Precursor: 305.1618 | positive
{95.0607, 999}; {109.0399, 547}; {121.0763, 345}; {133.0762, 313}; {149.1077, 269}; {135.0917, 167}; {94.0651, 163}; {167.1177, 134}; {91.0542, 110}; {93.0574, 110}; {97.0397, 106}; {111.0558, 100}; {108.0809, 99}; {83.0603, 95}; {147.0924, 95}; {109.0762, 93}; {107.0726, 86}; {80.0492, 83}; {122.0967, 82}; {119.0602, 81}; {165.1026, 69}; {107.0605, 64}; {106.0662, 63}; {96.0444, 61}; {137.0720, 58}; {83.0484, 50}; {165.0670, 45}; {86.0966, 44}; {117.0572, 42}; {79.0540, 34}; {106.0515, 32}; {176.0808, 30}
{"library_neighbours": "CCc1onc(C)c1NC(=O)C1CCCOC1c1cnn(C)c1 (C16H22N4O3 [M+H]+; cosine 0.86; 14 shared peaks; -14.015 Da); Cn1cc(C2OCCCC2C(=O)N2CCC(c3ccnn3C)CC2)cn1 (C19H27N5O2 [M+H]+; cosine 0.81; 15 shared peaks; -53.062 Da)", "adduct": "[M+H]+", "candidate_formulas": "C14H25ClN2O3 (-2.8 ppm), C15H20N4O3 (+3.2 ppm), C14H24O7 (+7.6 ppm); 22 CHNOPSFCl formulas within 10 ppm", "formula": "C15H20N4O3", "precursor_ion": "C15H21N4O3+", "fragments": "167.1177 C9H15N2O+, 149.1077 C9H13N2+, 135.0917 C8H11N2+, 133.0762 C8H9N2+, 121.0763 C7H9N2+, 109.0399 C5H5N2O+, 95.0607 C5H7N2+, 93.0574 C6H7N+", "groups": "amide; pyrazole", "smiles": "Cc1noc(C)c1NC(=O)C1CCCOC1c1cnn(C)c1", "name": "(2R,3R)-N-(3,5-dimethyl-1,2-oxazol-4-yl)-2-(1-methyl-1H-pyrazol-4-yl)oxane-3-carboxamide", "instrument": "Bruker timsTOF Pro 2", "collision_energy": "40 eV", "ccs": "176.2"}
